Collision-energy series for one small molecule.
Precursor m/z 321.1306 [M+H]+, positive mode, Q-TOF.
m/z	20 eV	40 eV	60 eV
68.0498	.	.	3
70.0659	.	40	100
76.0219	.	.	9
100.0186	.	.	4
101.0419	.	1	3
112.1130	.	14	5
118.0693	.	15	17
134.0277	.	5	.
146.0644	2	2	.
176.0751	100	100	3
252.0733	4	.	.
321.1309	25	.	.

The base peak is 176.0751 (C7H14NO2S+) when the collision energy is low and 70.0659 (C4H8N+) when it is high.
formula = C13H24N2O3S2
smiles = CCCS(=O)(=O)N1CCCC1C(=O)N1CCSC(C)C1
